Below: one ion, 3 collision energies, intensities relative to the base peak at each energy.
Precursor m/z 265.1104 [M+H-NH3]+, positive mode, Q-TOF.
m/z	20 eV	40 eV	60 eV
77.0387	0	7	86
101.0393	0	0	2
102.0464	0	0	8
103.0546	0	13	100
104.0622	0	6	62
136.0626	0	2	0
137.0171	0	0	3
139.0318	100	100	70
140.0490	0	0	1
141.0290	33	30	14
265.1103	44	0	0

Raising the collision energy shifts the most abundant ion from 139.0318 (C8H8Cl+) to 103.0546 (C8H7+).
Fragments	139.0318 C8H8Cl+, 104.0622 C8H8+, 103.0546 C8H7+, 77.0387 C6H5+
Formula	C14H20ClN3O
Smiles	Clc1ccc(CNC2CCN(C(N)=O)CC2)cc1C
